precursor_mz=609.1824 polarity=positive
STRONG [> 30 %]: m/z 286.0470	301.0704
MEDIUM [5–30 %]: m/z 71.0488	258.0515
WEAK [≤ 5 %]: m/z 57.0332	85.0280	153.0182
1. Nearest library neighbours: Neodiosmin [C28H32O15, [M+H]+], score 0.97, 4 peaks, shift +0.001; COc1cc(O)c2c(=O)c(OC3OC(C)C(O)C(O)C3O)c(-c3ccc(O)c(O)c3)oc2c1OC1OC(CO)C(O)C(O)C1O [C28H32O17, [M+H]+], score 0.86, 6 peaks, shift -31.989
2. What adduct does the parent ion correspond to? [M+H]+
3. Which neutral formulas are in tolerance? C28H32O15 (+1.6 ppm), C26H37FO11S2 (-1.7 ppm), C38H28ClF3O2 (+3.5 ppm), C30H30ClFN6O3S (-3.5 ppm), C22H32F3N8O3PS2 (+3.7 ppm); 467 CHNOPSFCl formulas within 5 ppm
4. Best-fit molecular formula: C28H32O15
5. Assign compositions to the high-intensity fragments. 301.0704 C16H13O6+; 286.0470 C15H10O6+; 258.0515 C14H10O5+; 85.0280 C4H5O2+; 71.0488 C4H7O+
6. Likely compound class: Phenylpropanoids and polyketides > Flavonoids > Flavonoid glycosides
7. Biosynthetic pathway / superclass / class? Shikimates and Phenylpropanoids > Flavonoids
8. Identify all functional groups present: phenol; alcohol; methoxy; glycoside; benzene ring
9. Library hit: diosmin
10. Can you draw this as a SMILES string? COc1ccc(-c2cc(=O)c3c(O)cc(OC4OC(COC5OC(C)C(O)C(O)C5O)C(O)C(O)C4O)cc3o2)cc1O
11. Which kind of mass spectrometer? Orbitrap ID-X
12. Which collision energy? NCE 60
